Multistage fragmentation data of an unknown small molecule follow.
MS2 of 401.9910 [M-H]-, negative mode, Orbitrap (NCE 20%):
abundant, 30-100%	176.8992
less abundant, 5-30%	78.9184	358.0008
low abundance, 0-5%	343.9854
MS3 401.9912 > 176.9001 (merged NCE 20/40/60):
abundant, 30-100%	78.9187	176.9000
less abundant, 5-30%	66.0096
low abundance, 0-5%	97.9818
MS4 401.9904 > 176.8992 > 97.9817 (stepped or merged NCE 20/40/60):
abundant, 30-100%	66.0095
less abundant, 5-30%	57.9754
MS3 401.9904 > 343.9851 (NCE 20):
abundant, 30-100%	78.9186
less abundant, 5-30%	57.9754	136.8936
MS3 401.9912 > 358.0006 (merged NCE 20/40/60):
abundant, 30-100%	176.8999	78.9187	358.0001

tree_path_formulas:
C17H13BrN3O2S- -(C15H13O2)-> C2BrN3S-
C17H13BrN3O2S- -(C2H2O2)-> C15H11BrN3S-
C17H13BrN3O2S- -(CO2)-> C16H13BrN3S-
{"formula": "C17H14BrN3O2S", "smiles": "O=C(O)CSc1nnc(Br)n1-c1ccc(C2CC2)c2ccccc12", "name": "Lesinurad"}
